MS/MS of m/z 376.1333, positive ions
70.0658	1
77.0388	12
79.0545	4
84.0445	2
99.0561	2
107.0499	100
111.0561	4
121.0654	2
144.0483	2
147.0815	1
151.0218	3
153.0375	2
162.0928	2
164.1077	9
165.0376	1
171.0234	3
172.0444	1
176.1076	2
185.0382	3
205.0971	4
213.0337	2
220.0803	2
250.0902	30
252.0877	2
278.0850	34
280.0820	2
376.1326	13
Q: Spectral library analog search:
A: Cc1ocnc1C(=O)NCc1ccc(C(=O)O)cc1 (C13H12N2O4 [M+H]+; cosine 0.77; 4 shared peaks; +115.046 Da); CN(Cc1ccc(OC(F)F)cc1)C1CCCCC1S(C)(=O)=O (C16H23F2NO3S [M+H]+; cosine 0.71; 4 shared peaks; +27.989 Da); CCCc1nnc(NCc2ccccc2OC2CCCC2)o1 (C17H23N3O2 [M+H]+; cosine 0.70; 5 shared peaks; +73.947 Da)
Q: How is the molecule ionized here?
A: [M+H]+
Q: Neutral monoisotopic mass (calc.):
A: 375.1253
Q: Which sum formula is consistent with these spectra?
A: C18H21N3O4S
Q: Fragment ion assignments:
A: 278.0850 C14H16NO3S+, 250.0902 C13H16NO2S+, 185.0382 C7H9N2O2S+, 164.1077 C10H14NO+, 111.0561 C5H7N2O+, 107.0499 C7H7O+, 79.0545 C6H7+, 77.0388 C6H5+
Q: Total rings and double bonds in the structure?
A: 10
Q: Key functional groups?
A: amide; phenol; thioether; benzene ring
Q: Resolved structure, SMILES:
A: C(SCC(=O)Nc1cc(C)on1)C(=O)N(Cc1cccc(O)c1)C1CC1
Q: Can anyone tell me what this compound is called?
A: N-cyclopropyl-N-[(3-hydroxyphenyl)methyl]-2-({[(5-methyl-1,2-oxazol-3-yl)carbamoyl]methyl}sulfanyl)acetamide
Q: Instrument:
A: Bruker timsTOF Pro 2
Q: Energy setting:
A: 20/40/60 eV combined
Q: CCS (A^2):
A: 180.3
